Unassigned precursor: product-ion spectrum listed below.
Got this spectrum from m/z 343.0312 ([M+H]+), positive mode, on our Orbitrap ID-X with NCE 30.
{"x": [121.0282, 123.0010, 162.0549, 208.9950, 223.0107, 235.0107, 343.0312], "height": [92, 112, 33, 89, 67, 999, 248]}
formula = C15H10N4O2S2
smiles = c1csc(-c2nn3c(C4COc5ccccc5O4)nnc3s2)c1
